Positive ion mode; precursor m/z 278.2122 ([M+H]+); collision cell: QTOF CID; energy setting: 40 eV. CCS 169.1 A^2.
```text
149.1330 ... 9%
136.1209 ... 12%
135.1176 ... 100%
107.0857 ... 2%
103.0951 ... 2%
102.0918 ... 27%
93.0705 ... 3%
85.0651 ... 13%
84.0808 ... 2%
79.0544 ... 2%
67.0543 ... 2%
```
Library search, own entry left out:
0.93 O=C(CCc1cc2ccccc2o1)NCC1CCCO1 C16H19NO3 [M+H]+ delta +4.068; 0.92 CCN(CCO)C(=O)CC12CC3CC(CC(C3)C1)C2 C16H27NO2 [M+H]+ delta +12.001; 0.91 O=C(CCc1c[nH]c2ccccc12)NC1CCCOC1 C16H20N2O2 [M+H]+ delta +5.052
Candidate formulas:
C17H27NO2 (+2.7 ppm), C12H28ClN5 (+5.8 ppm), C14H31NO2S (-9.5 ppm); 6 CHNOPSFCl formulas within 10 ppm
Which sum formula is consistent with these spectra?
C17H27NO2
Elemental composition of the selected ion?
C17H28NO2+
Fragmentation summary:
135.1176 C10H15+, 102.0918 C5H12NO+, 85.0651 C5H9O+
Annotation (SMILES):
O=C(CC12CC3CC(CC(C3)C1)C2)NCC1CCCO1
